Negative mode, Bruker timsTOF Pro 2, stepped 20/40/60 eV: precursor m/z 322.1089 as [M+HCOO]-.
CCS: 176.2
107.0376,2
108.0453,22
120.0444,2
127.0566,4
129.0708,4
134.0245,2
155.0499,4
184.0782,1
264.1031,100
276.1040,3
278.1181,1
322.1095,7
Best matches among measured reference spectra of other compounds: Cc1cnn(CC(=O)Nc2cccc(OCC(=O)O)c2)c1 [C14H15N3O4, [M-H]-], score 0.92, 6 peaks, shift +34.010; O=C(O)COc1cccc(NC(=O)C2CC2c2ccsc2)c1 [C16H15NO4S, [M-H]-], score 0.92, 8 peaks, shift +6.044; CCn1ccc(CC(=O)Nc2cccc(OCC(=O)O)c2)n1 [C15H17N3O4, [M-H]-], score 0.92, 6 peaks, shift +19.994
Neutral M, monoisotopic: 277.1114
Formulas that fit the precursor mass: C9H17FN5O2P (+1.1 ppm), C15H16FNO3 (-2.6 ppm), C6H18F2N5O3P (-3.0 ppm), C7H18ClF2N5O2 (-3.7 ppm), C13H16ClN5 (+4.6 ppm); 22 CHNOPSFCl formulas within 10 ppm
What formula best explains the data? C15H16FNO3
Which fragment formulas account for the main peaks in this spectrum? 264.1031 C14H15FNO3-; 108.0453 C6H6NO-
Groups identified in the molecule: carboxylic acid, amide, benzene ring, aryl fluoride
Proposed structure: c1(NC(=O)CC2=CCCCC2)cc(C(=O)O)ccc1F
Give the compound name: 3-[2-(cyclohex-1-en-1-yl)acetamido]-4-fluorobenzoic acid
